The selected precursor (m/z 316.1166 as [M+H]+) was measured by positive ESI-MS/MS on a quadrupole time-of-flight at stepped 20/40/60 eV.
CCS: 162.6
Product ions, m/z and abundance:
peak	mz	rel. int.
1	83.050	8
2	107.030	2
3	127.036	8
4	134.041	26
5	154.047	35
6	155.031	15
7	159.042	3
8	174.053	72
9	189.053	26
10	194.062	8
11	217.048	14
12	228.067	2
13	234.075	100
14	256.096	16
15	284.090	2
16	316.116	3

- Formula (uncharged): C15H16F3NO3
- Any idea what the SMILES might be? COC(=O)C(NC(=O)C1CCC1)c1ccccc1C(F)(F)F
